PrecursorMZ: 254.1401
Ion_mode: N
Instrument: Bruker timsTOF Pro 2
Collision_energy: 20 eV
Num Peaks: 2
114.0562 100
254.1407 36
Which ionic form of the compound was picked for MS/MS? [M-H]-. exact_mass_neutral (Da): 255.1471. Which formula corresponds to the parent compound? C13H21NO4. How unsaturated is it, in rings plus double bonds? 4. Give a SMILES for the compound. OC(=O)C1CCCN1C(=O)CCC1CCCOC1.
